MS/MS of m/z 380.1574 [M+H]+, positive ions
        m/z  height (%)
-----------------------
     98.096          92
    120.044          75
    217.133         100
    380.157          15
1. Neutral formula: C19H20F3N3O2
2. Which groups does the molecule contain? amide; pyridine; piperidine; trifluoromethyl
3. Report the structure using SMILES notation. FC(F)(F)c1cccnc1OCC1CCCN(C(=O)Cc2cccnc2)C1
4. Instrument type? Orbitrap ID-X
5. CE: 30% (normalized)
